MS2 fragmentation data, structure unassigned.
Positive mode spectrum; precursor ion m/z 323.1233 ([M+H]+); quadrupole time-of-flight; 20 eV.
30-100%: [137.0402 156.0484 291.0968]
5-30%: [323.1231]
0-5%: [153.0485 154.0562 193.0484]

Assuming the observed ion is [M+H]+, M is 323.1233 - 1.0073 = 322.1160 Da.
Formula: C16H19FN2O2S, +2.8 ppm, RDBE 8 (one of 62 candidates at 10 ppm).
Taking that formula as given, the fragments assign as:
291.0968 C15H16FN2OS+, loss of methanol (CH4O)
137.0402 C8H6FO+, loss of C8H14N2OS
Interpreted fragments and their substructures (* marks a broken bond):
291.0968 *C(C)c1nc(CN(C)C(=O)c2ccc(F)c(C)c2)cs1
137.0402 *C(=O)c1ccc(F)c(C)c1
This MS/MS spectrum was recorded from c1(CN(C)C(=O)c2ccc(F)c(C)c2)csc(C(C)OC)n1, which has the formula C16H19FN2O2S.
